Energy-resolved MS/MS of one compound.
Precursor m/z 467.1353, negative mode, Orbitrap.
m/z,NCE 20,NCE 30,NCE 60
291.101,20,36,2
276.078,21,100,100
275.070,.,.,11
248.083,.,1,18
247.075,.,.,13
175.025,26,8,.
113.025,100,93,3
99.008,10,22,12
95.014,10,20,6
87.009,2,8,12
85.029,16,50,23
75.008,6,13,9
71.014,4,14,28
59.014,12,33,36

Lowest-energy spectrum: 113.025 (C5H5O3-) on top. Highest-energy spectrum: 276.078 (C18H12O3-) on top.
ADDUCT	[M-H]-
FORMULA	C25H24O9
SMILES	C1(Oc2cc(-c3ccccc3)c(OC)c(O)c2-c2ccccc2)OC(C(=O)O)C(O)C(O)C1O
NAME	Echoside B
MAIN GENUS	Streptomyces
